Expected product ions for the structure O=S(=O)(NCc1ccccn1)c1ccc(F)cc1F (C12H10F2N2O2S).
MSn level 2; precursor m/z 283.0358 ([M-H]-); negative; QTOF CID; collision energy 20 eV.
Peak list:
# S >30%
158.993 [C6H4FO2S-]; 283.036 [C12H9F2N2O2S-]
# M 5-30%
95.030 [C6H4F-]
# W <5%
113.020 [C6H3F2-]; 64.971 [HO2S-]
